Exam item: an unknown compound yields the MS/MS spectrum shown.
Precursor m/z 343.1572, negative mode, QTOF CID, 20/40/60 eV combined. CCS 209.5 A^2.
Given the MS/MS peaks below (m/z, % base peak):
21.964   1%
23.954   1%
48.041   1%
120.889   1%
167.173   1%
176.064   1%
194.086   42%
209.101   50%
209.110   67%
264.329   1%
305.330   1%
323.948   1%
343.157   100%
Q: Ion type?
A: [M-H]-
Q: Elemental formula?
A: C18H21FN4O2
Q: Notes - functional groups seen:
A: methoxy; aniline nitrogen; urea; benzene ring; pyridine; piperazine; aryl fluoride
Q: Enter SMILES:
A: COc1cc(F)ccc1N1CCN(C(=O)Nc2ccnc(C)c2)CC1
